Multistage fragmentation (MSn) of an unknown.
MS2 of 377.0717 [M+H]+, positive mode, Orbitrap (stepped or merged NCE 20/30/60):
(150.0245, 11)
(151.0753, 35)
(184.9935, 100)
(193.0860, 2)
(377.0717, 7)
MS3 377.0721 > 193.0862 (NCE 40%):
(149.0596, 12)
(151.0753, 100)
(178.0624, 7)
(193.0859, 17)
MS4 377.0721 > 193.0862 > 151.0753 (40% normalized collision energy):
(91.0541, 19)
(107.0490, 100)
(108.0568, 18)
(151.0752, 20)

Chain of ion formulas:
C18H18ClN2O3S+ -(C7H5ClN2S)-> C11H13O3+ -(C2H2O)-> C9H11O2+
Q: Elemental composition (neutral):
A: C18H17ClN2O3S
Q: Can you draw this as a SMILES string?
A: COc1ccc(CCC(=O)Nc2nc3ccc(Cl)cc3s2)cc1OC
